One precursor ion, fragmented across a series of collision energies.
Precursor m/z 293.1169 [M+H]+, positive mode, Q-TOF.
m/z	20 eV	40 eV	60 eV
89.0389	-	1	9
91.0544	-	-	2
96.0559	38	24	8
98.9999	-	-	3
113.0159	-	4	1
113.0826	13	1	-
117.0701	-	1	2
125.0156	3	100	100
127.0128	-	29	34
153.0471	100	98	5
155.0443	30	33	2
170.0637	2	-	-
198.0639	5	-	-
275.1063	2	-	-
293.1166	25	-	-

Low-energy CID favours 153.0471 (C9H10Cl+), whereas high-energy CID favours 125.0156 (C7H6Cl+).
Give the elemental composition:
C14H17ClN4O
Inferred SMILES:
CC(NC(=O)C(C)(C)c1ccc(Cl)cc1)c1nc[nH]n1
Name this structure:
2-(4-chlorophenyl)-2-methyl-N-[1-(1H-1,2,4-triazol-3-yl)ethyl]propanamide
